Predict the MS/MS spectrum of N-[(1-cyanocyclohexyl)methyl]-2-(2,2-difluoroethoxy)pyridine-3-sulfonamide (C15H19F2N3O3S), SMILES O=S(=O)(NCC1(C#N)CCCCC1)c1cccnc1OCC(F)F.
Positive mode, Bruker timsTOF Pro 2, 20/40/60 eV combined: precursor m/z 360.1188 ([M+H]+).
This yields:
DOMINANT (above 30% of base peak): 360.120 [C15H20F2N3O3S+]; 158.042 [C7H6F2NO+]; 96.025
INTERMEDIATE (5-30%): 331.092 [C14H17F2N2O3S+]; 222.004 [C7H6F2NO3S+]; 138.035 [C7H5FNO+]; 110.097 [C7H12N+]; 76.018 [C5H2N+]
CCS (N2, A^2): 175.1
